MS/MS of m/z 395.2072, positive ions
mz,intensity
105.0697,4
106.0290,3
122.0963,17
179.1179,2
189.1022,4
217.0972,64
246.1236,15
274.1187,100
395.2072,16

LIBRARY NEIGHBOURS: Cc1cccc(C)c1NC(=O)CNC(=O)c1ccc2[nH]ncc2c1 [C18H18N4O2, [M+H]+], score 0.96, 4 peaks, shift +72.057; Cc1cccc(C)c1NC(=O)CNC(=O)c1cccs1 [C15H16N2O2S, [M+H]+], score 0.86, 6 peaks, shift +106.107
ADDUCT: [M+H]+
CANDIDATE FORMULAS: C22H26N4O3 (-1.4 ppm), C15H26N10OS (-3.2 ppm), C10H29F2N8O4P (-4.6 ppm); 36 CHNOPSFCl formulas within 5 ppm
FORMULA: C22H26N4O3
GROUPS: amide; benzene ring; pyridine; piperidine
SMILES: O=C(CNC(=O)C1CCCN(C(=O)c2ccncc2)C1)NCCc1ccccc1
NAME: N-(2-phenylethyl)-2-{[1-(pyridine-4-carbonyl)piperidin-3-yl]formamido}acetamide
INSTRUMENT: Orbitrap ID-X
COLLISION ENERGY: NCE 20
